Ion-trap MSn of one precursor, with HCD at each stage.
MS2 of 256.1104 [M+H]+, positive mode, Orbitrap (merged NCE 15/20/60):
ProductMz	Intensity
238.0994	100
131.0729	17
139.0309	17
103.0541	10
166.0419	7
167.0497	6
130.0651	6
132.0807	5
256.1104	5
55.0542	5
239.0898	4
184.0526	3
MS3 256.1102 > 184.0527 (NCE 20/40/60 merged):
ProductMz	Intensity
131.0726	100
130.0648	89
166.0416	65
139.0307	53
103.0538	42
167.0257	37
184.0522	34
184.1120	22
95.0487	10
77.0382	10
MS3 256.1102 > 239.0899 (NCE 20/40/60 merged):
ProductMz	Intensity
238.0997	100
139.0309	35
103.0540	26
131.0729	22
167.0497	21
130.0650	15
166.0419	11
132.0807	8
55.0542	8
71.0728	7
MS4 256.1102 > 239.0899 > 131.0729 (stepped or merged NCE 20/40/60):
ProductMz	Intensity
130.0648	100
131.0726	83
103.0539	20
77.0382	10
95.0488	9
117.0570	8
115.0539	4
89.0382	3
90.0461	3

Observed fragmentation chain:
C13H19ClNO2+ -(C4H8O)-> C9H11ClNO+
{"formula": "C13H18ClNO2", "class": "Organoheterocyclic compounds > Oxazinanes", "name": "Radafaxine", "smiles": "CC1NC(C)(C)COC1(O)c1cccc(Cl)c1"}
